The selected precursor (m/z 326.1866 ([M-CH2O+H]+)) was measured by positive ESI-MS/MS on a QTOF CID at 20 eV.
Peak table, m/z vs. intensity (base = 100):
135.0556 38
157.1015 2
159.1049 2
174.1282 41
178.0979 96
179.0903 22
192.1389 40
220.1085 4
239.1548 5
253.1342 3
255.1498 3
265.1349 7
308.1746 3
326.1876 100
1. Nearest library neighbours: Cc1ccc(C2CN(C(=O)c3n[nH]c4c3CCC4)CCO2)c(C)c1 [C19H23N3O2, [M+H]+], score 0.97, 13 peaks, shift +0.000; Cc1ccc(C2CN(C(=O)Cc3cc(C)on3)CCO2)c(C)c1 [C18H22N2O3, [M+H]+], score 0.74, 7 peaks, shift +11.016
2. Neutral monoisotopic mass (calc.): 355.1896
3. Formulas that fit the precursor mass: C20H25N3O3 (+0.8 ppm), C18H27F2N3S (+1.4 ppm), C20H25F4N (-6.8 ppm); 43 CHNOPSFCl formulas within 10 ppm
4. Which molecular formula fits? C20H25N3O3
5. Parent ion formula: C19H24N3O2+
6. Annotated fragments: 265.1349 C17H17N2O+, 220.1085 C11H14N3O2+, 178.0979 C9H12N3O+, 174.1282 C12H16N+, 135.0556 C7H7N2O+
7. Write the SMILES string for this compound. c1(C2(C(=O)O)CCN(C(=O)c3cc(C(C)C)nn3C)CC2)ccccc1
